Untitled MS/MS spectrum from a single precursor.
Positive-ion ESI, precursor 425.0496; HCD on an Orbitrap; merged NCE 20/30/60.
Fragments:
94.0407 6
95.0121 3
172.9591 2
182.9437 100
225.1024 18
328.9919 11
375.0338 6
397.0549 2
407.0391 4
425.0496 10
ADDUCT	[M+H]+
NEUTRAL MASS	424.0423
PRECURSOR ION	C21H18BrN2O3+
NEUTRAL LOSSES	H2O (water) to 407.0391
FORMULA	C21H17BrN2O3
RDBE	14
SMILES	o1cccc1C(=O)N1CCCc2ccc(NC(=O)c3ccccc3Br)cc21
